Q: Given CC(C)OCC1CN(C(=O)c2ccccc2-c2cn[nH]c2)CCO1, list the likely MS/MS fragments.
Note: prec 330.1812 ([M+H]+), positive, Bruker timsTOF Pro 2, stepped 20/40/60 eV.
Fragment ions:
171.056 / 100 = C10H7N2O+; 153.045 / 29 = C10H5N2+; 116.050 / 21 = C8H6N+; 89.039 / 7 = C7H5+; 143.061 / 6 = C9H7N2+; 288.135 / 6 = C15H18N3O3+; 330.183 / 6 = C18H24N3O3+
